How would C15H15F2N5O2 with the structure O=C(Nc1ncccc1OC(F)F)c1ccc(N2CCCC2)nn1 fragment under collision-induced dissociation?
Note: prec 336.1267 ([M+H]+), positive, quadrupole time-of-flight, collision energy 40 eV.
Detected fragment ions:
strong (>30%): 176.0822 [C9H10N3O+] 148.0767 120.0812
medium (5-30%): 131.0608 [C8H7N2+] 121.0796 81.0458 104.0500 77.0391
weak (<5%): 91.0548 78.0345 119.0628 150.1033 94.0657 108.0564 92.0500 187.0318 [C7H5F2N2O2+]
